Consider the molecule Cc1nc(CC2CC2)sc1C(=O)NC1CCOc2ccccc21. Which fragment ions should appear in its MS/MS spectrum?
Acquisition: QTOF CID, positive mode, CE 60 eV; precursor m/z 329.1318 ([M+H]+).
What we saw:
156.0359 (100, C6H8N2OS+), 155.0284 (49, C6H7N2OS+), 139.0463 (27, C7H9NS+), 139.0098 (56, C6H5NOS+), 133.0658 (16, C9H9O+), 127.0335 (59, C5H7N2S+), 113.0302 (92, C5H7NS+), 112.0224 (82, C5H6NS+), 111.0146 (15, C5H5NS+), 110.0067 (18, C5H4NS+), 105.0708 (56, C8H9+), 86.0070 (15), 85.0116 (15), 77.0396 (14, C6H5+), 72.0038 (22), 70.9963 (21)
